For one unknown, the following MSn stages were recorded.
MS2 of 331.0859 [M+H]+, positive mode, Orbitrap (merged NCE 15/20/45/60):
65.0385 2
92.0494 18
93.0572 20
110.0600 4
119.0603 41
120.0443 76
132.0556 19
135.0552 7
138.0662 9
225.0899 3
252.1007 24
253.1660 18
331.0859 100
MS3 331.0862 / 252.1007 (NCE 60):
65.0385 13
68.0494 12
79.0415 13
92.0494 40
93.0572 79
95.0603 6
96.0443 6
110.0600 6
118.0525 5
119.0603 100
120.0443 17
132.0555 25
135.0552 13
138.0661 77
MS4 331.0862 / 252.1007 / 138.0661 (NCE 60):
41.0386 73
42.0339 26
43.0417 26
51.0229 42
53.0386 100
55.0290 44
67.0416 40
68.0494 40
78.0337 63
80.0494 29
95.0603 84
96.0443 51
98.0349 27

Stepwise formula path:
C15H15N4O3S+, minus CH3O2S gives C14H12N4O+
Anyone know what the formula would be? C15H14N4O3S
2D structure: S(C)(=O)(=O)Nc1ccc(-c2nc(Cc3cccnc3)no2)cc1
